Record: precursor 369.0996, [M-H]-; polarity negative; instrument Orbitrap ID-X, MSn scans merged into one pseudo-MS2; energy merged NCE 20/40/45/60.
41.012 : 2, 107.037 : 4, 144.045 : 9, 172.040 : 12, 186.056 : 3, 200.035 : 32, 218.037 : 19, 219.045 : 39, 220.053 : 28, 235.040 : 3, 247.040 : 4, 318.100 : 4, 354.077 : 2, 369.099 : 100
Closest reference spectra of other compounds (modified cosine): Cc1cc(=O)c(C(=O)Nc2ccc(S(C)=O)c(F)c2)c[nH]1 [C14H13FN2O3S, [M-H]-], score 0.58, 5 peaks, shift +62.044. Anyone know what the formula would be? C20H19ClN2O3. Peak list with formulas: 318.100 C19H14N2O3-; 220.053 C12H11ClNO-; 218.037 C12H9ClNO-. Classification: Benzenoids > Benzene and substituted derivatives > Anilides. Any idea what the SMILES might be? COc1ccc(NC(=O)c2ccc(NC3=C(C)C(=O)CC3)c(Cl)c2)cc1.
